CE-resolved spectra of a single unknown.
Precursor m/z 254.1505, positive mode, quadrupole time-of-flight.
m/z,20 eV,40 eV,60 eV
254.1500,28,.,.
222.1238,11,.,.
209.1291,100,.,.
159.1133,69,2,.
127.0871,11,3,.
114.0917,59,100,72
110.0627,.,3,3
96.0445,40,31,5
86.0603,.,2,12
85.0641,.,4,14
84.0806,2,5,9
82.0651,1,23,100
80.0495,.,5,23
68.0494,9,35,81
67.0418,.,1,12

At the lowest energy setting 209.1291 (C11H17N2O2+) is the base peak; at the highest, 82.0651 (C5H8N+) is.
Anyone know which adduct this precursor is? [M+H]+. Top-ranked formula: C12H19N3O3. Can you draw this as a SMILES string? COCC1(C(N)=O)CCCN1Cc1conc1C.
